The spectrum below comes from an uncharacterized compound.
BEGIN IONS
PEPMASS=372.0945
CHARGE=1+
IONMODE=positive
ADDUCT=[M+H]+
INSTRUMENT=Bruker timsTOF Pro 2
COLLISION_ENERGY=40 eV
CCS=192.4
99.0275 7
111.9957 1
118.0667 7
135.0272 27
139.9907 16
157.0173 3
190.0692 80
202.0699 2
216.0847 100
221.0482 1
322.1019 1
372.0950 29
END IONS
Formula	C19H18ClN3OS
Smiles	Cc1ccc(-c2nc(C)c(C(C)NC(=O)c3ccncc3Cl)s2)cc1
Name	3-chloro-N-{1-[4-methyl-2-(4-methylphenyl)-1,3-thiazol-5-yl]ethyl}pyridine-4-carboxamide
